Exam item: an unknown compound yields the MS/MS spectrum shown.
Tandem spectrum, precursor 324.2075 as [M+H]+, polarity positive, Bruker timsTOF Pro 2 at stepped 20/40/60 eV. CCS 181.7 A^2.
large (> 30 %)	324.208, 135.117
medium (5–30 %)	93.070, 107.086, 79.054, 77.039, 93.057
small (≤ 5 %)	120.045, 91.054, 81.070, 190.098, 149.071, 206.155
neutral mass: 323.1998
precursor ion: C20H26N3O+
fragments: 135.117 C10H15+; 120.045 C7H6NO+; 107.086 C8H11+; 93.070 C7H9+; 93.057 C6H7N+; 81.070 C6H9+; 79.054 C6H7+; 77.039 C6H5+
formula: C20H25N3O
groups: amide; nitrile; pyridine
smiles: N#CCCN(C(=O)Cc1cccnc1)C12CC3CC(CC(C3)C1)C2
